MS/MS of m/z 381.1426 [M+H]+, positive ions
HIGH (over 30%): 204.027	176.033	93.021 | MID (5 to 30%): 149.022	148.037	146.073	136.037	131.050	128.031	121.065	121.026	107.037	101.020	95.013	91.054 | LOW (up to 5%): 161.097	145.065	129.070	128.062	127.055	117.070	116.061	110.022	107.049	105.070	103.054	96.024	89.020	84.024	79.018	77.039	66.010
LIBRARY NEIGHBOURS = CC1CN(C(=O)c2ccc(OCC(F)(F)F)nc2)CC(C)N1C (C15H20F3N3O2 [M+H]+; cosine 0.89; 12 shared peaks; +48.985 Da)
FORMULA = C19H19F3N2O3
FRAGMENTS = 204.027 C8H5F3NO2+, 176.033 C7H5F3NO+, 146.073 C10H10O+, 121.065 C8H9O+, 93.021 C5H3NO+
SMILES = COc1ccc(C2CCCN2C(=O)c2ccc(OCC(F)(F)F)nc2)cc1
INSTRUMENT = Bruker timsTOF Pro 2
COLLISION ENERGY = 60 eV
CCS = 190.9
